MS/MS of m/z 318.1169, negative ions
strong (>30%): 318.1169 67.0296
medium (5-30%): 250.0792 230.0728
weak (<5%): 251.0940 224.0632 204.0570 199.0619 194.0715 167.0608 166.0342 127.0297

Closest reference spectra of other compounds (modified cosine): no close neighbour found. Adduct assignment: [M-H]-. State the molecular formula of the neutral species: C15H15F2N5O. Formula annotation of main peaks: 250.0792 C12H10F2N3O-, 127.0297 C8H3N2-, 67.0296 C3H3N2-. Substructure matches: amide, benzene ring, imidazole, pyrazole. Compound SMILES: CN(CCn1cccn1)C(=O)c1cccc2[nH]c(C(F)F)nc12. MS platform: Orbitrap ID-X. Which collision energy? NCE 20/45/60 merged.
